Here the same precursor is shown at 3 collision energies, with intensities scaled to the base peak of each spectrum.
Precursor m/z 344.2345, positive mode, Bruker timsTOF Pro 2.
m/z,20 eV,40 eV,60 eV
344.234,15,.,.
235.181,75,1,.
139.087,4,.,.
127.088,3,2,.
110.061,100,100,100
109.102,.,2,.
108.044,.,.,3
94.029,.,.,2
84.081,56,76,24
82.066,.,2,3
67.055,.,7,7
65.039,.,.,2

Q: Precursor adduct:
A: [M+H]+
Q: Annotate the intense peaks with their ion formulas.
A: 235.181 C14H23N2O+; 110.061 C6H8NO+; 84.081 C5H10N+
Q: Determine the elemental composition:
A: C20H29N3O2
Q: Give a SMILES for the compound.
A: Cc1cnccc1OC1CCN(C(=O)NC2CC23CCCCC3)CC1
